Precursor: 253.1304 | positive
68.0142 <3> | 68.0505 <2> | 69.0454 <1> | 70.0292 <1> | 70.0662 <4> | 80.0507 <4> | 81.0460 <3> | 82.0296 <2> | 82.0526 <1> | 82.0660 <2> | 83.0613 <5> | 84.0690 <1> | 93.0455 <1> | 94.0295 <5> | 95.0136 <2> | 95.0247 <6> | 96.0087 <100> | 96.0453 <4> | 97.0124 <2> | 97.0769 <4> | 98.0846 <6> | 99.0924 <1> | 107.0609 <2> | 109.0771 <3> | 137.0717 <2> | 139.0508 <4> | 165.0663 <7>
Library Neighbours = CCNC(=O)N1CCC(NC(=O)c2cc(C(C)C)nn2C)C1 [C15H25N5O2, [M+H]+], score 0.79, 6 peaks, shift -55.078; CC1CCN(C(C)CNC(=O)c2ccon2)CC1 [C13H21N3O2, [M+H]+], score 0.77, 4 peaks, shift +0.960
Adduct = [M+H]+
Candidate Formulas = C8H17FN4O4 (-1.0 ppm), C11H16N4O3 (+3.5 ppm), C9H18F2N4S (+4.4 ppm), C11H24O2S2 (+5.4 ppm), C10H20O7 (+8.8 ppm); 11 CHNOPSFCl formulas within 10 ppm
Formula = C11H16N4O3
Fragments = 165.0663 C8H9N2O2+; 98.0846 C5H10N2+; 96.0087 C4H2NO2+; 95.0247 C4H3N2O+; 94.0295 C5H4NO+
Smiles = CNC(=O)CN1CCN(C(=O)c2ccon2)CC1
Name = N-methyl-2-[4-(1,2-oxazole-3-carbonyl)piperazin-1-yl]acetamide
Instrument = Bruker timsTOF Pro 2
Collision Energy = 60 eV
Ccs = 159.4
